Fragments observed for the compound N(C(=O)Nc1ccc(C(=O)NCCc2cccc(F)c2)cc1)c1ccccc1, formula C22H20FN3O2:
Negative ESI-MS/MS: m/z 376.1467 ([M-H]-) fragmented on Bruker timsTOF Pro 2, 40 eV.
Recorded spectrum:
{92.051, 0.87} {109.046, 0.32}(C7H6F-) {117.046, 0.04}(C7H5N2-)
{118.030, 0.06}(C7H4NO-) {119.037, 0.02}(C7H5NO-) {135.056, 1.00}(C7H7N2O-)
{147.056, 0.05}(C8H7N2O-) {257.110, 0.71}(C15H14FN2O-) {283.088, 0.04}(C16H12FN2O2-)
CCS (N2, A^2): 204.6
